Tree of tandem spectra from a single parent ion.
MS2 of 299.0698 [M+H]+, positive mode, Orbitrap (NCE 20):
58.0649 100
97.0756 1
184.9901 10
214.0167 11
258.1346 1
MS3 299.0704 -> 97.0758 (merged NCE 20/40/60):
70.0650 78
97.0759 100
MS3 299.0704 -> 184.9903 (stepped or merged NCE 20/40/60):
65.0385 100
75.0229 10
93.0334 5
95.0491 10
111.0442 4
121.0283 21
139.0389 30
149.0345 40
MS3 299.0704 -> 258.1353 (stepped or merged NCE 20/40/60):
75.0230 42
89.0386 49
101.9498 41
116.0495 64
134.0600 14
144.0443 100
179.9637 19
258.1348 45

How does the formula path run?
C12H15N2O5S+ -(C7H6O5S)-> C5H9N2+
C12H15N2O5S+ -(C5H10N2O)-> C7H5O4S+
Formula: C12H14N2O5S
Name: 4-{[(cyclopropylcarbamoyl)methyl]sulfamoyl}benzoic acid
Smiles: C(=O)(O)c1ccc(S(=O)(=O)NCC(=O)NC2CC2)cc1
